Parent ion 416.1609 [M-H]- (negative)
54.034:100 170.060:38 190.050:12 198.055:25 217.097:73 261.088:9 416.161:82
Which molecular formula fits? C24H23N3O4
What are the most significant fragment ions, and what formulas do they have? 217.097 C12H13N2O2-, 198.055 C12H8NO2-, 170.060 C11H8NO-
What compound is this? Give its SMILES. COc1ccc(OC)c(-c2cc(C(=O)NCc3ccc(-c4ccoc4)cc3)n(C)n2)c1
MS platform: Orbitrap ID-X
Collision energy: NCE 20/30/60 merged
